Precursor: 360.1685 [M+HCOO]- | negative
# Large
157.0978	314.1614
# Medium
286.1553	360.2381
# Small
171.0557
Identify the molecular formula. C16H21N5O2. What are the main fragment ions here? 314.1614 C16H20N5O2-, 157.0978 C7H13N2O2-. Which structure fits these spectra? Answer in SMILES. CCC1COCCN1C(=O)NCc1cn(-c2ccccc2)nn1. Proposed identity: 3-ethyl-N-[(1-phenyl-1H-1,2,3-triazol-4-yl)methyl]morpholine-4-carboxamide. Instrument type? Bruker timsTOF Pro 2. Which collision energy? 20 eV. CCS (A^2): 187.6.
